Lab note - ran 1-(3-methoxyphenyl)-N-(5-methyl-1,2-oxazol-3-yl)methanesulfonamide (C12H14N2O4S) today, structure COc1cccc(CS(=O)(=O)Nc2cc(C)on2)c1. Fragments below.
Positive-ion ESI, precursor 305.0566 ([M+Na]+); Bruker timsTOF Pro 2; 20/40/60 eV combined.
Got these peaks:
strong (>30%): 91.055 [C7H7+] 121.066 [C8H9O+] 305.057 [C12H14N2NaO4S+]
medium (5-30%): 77.039 [C6H5+] 78.046 [C6H6+] 106.041 [C7H6O+] 114.092 241.094
weak (<5%): 65.039 [C5H5+] 165.067
Ion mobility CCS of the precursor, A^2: 161.5
